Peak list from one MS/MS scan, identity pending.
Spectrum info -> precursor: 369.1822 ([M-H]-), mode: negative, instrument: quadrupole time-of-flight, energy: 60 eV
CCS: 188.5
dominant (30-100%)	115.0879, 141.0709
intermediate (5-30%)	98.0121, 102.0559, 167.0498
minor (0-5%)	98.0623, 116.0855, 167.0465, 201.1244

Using [M-H]-, the arithmetic 369.1822 + 1.0073 gives 370.1895 Da for M.
Formula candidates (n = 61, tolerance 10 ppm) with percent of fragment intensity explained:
C21H26N2O4 +0.6 ppm, 99%
C14H26N8O2S -1.3 ppm, 96%
C18H27FN2O5 -2.5 ppm, 96%
Note: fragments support C21H26N2O4 best. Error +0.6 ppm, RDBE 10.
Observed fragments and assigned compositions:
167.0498 C12H7O-, loss of C9H18N2O3
141.0709 C11H9-, loss of C10H16N2O4
115.0879 C5H11N2O-, loss of C16H14O3
102.0559 C4H8NO2-, loss of C17H17NO2
Fragment-to-structure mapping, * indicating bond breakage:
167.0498 *C(=O)Cc1ccc2ccccc2c1
141.0709 *Cc1ccc2ccccc2c1
115.0879 *NC(=O)C(N*)C(C)C
102.0559 *NCC(C)C(=O)O
The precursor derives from 2-methyl-3-{3-methyl-2-[2-(naphthalen-2-yl)acetamido]butanamido}propanoic acid (C21H26N2O4), SMILES c1cc(CC(=O)NC(C(=O)NCC(C)C(=O)O)C(C)C)cc2ccccc12.
